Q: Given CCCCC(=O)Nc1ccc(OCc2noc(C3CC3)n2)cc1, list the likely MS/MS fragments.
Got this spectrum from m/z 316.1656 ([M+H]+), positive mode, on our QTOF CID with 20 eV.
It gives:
248.1398,100% (C13H18N3O2+); 164.0824,40% (C8H10N3O+); 232.1092,25% (C12H14N3O2+); 316.1667,16% (C17H22N3O3+); 147.0563,13% (C8H7N2O+); 165.0729,9%; 123.0564,6% (C6H7N2O+); 122.0610,4% (C7H8NO+); 207.1141,3%; 230.1301,2% (C13H16N3O+); 231.1161,2%
Ion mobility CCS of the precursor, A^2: 186.1
